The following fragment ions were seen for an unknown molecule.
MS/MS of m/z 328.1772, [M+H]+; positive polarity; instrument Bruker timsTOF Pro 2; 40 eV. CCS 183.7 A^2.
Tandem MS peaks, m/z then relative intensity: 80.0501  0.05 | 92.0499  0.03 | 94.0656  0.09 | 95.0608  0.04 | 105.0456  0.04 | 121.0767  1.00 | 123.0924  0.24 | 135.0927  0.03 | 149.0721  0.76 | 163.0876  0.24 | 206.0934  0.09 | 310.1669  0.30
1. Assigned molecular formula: C17H21N5O2
2. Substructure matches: amide; pyridine; morpholine; pyrazole
3. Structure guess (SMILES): Cn1ncc(C(=O)Nc2ccc(N3CCOCC3)cn2)c1C1CC1
